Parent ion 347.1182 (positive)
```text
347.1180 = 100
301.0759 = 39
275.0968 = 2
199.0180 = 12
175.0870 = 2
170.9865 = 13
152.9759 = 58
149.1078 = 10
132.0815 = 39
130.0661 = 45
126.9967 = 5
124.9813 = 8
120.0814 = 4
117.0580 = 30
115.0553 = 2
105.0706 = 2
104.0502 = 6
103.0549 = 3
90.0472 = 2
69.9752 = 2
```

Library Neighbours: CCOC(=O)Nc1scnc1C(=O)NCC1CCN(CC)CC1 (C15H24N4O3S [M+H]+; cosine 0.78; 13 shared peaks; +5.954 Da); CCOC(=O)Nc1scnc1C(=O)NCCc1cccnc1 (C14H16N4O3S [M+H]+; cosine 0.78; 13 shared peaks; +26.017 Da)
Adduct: [M+H]+
Formula: C16H18N4O3S
Precursor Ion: C16H19N4O3S+
Groups: amide; carbamate; pyridine; thiazole
Name: ethyl N-[4-({[1-(pyridin-4-yl)cyclopropyl]methyl}carbamoyl)-1,3-thiazol-5-yl]carbamate
Smiles: CCOC(=O)Nc1scnc1C(=O)NCC1(c2ccncc2)CC1
Instrument: Bruker timsTOF Pro 2
Collision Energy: stepped 20/40/60 eV
Ccs: 182.4
